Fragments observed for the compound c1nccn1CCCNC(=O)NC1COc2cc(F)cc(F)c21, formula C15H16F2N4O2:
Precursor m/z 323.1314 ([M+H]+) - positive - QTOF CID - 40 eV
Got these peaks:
# above 30% of base peak
101.071 [C4H9N2O+]
# 5-30%
73.040 [C2H5N2O+], 127.036 [C7H5F2+], 155.031 [C8H5F2O+]
# below 5%
152.082 [C7H10N3O+]
CCS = 172.1
